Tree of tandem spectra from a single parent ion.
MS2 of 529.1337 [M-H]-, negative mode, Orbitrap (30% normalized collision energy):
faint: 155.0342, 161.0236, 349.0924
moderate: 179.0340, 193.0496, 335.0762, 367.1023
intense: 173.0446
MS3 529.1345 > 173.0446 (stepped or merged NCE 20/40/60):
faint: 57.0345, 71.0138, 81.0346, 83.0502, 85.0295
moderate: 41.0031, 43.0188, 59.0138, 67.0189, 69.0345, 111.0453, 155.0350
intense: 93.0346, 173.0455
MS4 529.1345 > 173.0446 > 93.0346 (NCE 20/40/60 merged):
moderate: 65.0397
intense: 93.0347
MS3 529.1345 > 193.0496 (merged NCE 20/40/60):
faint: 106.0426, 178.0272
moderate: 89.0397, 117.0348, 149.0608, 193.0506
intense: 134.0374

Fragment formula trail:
C26H25O12- -(C19H16O7)-> C7H9O5- -(CH4O4)-> C6H5O-
C26H25O12- -(C16H16O8)-> C10H9O4-
{"formula": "C26H26O12", "class": "Organic oxygen compounds > Organooxygen compounds", "np_class": "Shikimates and Phenylpropanoids > Phenylpropanoids (C6-C3)", "smiles": "COc1cc(C=CC(=O)OC2CC(O)(C(=O)O)CC(O)C2OC(=O)C=Cc2ccc(O)c(O)c2)ccc1O", "name": "4-Caffeoyl-5-feruloylquinic acid"}
